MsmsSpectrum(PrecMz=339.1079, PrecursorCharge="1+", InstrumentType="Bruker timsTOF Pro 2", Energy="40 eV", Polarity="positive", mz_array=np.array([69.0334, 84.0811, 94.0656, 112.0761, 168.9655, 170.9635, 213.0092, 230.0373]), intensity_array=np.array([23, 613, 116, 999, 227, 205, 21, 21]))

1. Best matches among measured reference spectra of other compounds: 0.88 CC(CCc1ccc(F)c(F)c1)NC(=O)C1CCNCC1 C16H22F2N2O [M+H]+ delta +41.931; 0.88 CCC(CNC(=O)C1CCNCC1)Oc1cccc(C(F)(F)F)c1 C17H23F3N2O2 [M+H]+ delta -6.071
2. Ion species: [M+H]+
3. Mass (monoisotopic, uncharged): 338.0994
4. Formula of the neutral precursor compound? C16H23BrN2O
5. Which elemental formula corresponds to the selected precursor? C16H24BrN2O+
6. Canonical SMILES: CC(C)(CNC(=O)C1CCNCC1)c1ccccc1Br
